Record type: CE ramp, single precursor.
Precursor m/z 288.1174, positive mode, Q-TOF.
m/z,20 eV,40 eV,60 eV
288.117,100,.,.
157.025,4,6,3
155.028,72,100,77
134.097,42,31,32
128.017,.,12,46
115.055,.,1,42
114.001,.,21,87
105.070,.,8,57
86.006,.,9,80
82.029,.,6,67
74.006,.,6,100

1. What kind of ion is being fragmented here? [M+H]+
2. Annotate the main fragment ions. 155.028 C6H7N2OS+, 134.097 C9H12N+, 128.017 C5H6NOS+, 115.055 C9H7+, 105.070 C8H9+, 82.029 C4H4NO+
3. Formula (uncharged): C15H17N3OS
4. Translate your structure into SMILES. N(C)c1snc(C)c1C(=O)N1CCc2ccccc2C1
